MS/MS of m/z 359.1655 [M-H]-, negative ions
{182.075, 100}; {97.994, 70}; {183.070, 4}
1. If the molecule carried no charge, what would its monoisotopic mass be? 360.1732
2. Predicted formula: C17H24N6OS
3. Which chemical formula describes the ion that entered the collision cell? C17H23N6OS-
4. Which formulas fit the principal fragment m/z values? 183.070 C7H11N4S-, 182.075 C8H12N3S-, 97.994 C3H2N2S-
5. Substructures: urea, piperidine, thiazole, pyrimidine
6. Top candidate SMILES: CC(C)(C)c1ncc(NC(=O)N2CCC(Nc3nccs3)CC2)cn1
7. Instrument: Bruker timsTOF Pro 2
8. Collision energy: 40 eV
9. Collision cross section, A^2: 207.2
